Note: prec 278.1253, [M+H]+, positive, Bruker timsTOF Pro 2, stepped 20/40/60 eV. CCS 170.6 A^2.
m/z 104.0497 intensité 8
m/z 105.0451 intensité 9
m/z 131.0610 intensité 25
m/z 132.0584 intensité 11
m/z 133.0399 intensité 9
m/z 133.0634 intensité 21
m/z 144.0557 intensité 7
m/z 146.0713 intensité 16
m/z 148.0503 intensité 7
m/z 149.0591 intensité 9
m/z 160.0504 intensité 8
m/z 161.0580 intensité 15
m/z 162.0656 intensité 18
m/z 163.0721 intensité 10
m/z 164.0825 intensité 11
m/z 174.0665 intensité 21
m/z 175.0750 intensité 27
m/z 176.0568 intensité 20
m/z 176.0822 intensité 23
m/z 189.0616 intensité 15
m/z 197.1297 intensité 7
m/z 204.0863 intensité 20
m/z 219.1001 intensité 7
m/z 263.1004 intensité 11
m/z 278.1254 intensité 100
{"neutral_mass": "277.1175", "formula": "C12H15N5O3", "precursor_ion": "C12H16N5O3+", "smiles": "CCOCC(=O)Nc1ccc(OC)c(-n2cnnn2)c1"}
